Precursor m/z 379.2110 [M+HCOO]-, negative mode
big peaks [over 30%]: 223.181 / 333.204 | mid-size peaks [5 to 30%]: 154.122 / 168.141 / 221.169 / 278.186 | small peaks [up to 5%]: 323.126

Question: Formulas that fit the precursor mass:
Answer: C21H31FS (-0.8 ppm), C15H31ClN4O2 (-2.3 ppm), C16H26N6O2 (+3.2 ppm), C11H27ClN10 (+5.8 ppm); 22 CHNOPSFCl formulas within 10 ppm
Question: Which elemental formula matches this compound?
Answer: C16H26N6O2
Question: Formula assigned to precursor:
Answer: C17H27N6O4-
Question: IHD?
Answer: 7
Question: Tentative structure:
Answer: O=C(CCC1CCCCC1)N1CCN(C(=O)Cn2cnnn2)CC1
Question: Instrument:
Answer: Bruker timsTOF Pro 2
Question: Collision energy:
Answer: 20/40/60 eV combined
Question: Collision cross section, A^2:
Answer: 196.0
